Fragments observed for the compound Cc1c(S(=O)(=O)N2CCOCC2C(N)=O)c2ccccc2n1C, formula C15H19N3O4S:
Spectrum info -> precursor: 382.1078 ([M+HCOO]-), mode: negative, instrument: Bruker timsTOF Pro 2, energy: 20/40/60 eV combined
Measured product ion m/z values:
|m/z|Relative intensity %|
|:---|:---|
|129.058|10|
|144.082|26|
|208.044|100|
|336.106|6|
Collision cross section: 179.0
